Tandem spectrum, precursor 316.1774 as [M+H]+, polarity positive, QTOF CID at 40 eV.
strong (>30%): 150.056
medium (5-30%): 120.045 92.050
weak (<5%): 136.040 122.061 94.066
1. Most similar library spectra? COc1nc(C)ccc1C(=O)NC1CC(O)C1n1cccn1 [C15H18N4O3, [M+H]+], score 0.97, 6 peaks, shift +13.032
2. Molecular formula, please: C16H21N5O2
3. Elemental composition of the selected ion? C16H22N5O2+
4. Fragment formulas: 150.056 C8H8NO2+, 120.045 C7H6NO+, 94.066 C6H8N+, 92.050 C6H6N+
5. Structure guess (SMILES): COc1nc(C)ccc1C(=O)N1CCCC(Cn2ccnn2)C1
6. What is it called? 2-methoxy-6-methyl-3-{3-[(1H-1,2,3-triazol-1-yl)methyl]piperidine-1-carbonyl}pyridine
